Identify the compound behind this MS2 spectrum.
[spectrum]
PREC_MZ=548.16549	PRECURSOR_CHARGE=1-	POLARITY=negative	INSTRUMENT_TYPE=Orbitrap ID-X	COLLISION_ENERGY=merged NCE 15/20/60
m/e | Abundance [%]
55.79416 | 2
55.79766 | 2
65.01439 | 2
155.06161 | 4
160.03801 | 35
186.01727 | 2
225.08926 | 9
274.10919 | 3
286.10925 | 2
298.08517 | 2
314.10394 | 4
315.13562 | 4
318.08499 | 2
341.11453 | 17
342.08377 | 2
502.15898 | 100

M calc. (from [M+HCOO]-): 548.16549 - 44.9982 = 503.1673 Da
Accurate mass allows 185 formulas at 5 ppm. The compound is C26H20F3N7O (-1.7 ppm, 19 rings plus double bonds).
Interpretation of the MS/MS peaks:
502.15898 C26H19F3N7O-, loss of formic acid from the adduct (CH2O2)
315.13562 C18H15N6-, loss of C9H6F3NO3
314.10394 C18H12N5O-, loss of C9H9F3N2O2
225.08926 C11H9N6-, loss of C16H12F3NO3
160.03801 C7H5F3N-, loss of C20H16N6O3
Hit: NVP-BHG712, C26H20F3N7O, Cc1ccc(C(=O)Nc2cccc(C(F)(F)F)c2)cc1Nc1nc(-c2cccnc2)nc2c1cnn2C
Alternative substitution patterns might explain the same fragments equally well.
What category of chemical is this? Anilides
